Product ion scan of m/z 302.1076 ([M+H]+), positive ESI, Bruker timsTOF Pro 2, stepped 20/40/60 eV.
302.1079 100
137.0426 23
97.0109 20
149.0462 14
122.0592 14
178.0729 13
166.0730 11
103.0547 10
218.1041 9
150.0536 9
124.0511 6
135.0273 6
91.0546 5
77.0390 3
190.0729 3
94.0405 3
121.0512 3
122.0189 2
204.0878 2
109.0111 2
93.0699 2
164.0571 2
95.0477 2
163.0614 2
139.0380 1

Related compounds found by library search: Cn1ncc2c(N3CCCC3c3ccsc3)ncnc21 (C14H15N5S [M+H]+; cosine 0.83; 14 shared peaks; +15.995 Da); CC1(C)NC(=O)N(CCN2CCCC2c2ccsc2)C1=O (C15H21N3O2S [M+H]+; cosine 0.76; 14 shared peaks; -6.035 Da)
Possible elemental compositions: C9H19NO10 (-1.9 ppm), C14H15N5OS (+2.0 ppm), C12H22Cl2FNO2 (-2.8 ppm), C11H13F2N5O3 (+5.6 ppm), C14H12FN5O2 (+9.4 ppm); 36 CHNOPSFCl formulas within 10 ppm
Top-ranked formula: C14H15N5OS
Which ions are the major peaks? 218.1041 C10H12N5O+; 178.0729 C7H8N5O+; 166.0730 C6H8N5O+; 150.0536 C6H6N4O+; 149.0462 C6H5N4O+; 137.0426 C8H9S+; 135.0273 C8H7S+; 97.0109 C5H5S+
SMILES: Cn1ncc2c(=O)[nH]c(N3CCCC3c3cccs3)nc21
